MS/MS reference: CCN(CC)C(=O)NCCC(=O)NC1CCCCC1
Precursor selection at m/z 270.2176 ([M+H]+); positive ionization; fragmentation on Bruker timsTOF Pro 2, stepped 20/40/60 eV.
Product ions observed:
strong (>30%): 197.129 [C10H17N2O2+]
medium (5-30%): 74.097 [C4H12N+] 100.076 [C5H10NO+] 115.051 [C4H7N2O2+] 171.113 [C8H15N2O2+] 270.218 [C14H28N3O2+]
weak (<5%): 72.045 [C3H6NO+] 83.086 [C6H11+]
CCS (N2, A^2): 171.6
